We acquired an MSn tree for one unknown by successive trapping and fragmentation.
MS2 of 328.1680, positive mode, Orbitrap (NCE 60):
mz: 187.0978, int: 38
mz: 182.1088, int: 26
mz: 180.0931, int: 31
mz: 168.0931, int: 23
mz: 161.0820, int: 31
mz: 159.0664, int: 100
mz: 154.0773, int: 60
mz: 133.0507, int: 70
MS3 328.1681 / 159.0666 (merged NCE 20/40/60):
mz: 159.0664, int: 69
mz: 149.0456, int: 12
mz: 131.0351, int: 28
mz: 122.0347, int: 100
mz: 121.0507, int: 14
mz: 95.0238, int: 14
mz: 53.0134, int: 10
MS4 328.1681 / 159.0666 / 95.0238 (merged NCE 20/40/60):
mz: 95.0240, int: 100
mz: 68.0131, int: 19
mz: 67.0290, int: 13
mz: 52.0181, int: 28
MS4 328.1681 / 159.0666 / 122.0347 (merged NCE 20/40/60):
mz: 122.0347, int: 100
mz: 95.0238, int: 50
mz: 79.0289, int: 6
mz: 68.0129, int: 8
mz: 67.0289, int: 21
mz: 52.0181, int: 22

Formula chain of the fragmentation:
C16H19FN7+, minus C8H12FN3 gives C8H7N4+
ADDUCT	[M+H]+
FORMULA	C16H18FN7
SMILES	CCc1ncnc(N2CCCN(c3nccc(C#N)n3)CC2)c1F
NAME	2-[4-(6-ethyl-5-fluoropyrimidin-4-yl)-1,4-diazepan-1-yl]pyrimidine-4-carbonitrile
